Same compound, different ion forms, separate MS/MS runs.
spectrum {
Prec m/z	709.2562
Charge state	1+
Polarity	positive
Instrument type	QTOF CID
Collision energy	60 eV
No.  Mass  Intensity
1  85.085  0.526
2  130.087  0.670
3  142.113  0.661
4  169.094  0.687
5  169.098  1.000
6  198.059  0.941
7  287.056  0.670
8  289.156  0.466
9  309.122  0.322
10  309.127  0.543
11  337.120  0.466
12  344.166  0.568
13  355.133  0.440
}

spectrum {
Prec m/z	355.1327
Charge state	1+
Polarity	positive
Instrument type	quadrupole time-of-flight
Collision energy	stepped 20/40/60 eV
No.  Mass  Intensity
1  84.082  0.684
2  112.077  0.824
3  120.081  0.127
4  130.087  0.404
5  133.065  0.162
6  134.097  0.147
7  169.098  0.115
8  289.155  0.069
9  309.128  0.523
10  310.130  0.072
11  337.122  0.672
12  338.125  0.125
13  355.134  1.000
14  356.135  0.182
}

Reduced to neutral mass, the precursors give 354.1245 from 709.2562 as [2M+H]+; 354.1254 from 355.1327 as [M+H]+.
1. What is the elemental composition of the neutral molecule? C16H22N2O5S
2. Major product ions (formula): from the [M+H]+ precursor, 337.122 C16H21N2O4S+, 309.128 C15H21N2O3S+, 130.087 C6H12NO2+, 112.077 C6H10NO+, 84.082 C5H10N+
3. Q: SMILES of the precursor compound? C1CC(C(=O)O)CN(C(=O)CCc2ccc(S(=O)(=O)NC)cc2)C1
4. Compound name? 1-{3-[4-(methylsulfamoyl)phenyl]propanoyl}piperidine-3-carboxylic acid
